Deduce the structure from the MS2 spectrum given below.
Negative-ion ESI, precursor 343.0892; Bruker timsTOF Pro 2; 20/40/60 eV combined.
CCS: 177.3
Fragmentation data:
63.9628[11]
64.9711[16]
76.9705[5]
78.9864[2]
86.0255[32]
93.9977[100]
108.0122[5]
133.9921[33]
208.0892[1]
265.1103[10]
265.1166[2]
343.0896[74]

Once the [M-H]- adduct is accounted for, M = 343.0892 + 1.0073 = 344.0965 Da.
Formula: C15H21ClN2O3S, +1.0 ppm, RDBE 6 (one of 93 candidates at 10 ppm).
So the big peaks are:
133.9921 C3H4NO3S-, loss of C12H16ClN
108.0122 C2H6NO2S-, loss of C13H14ClNO
93.9977 CH4NO2S-, loss of C14H16ClNO
76.9705 CHO2S-, loss of C14H19ClN2O
64.9711 HO2S-, loss of C15H19ClN2O
63.9628 O2S-, loss of C15H20ClN2O
Spectrum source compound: CNS(=O)(=O)CC(=O)N(Cc1ccccc1Cl)C1CCCC1, C15H21ClN2O3S.
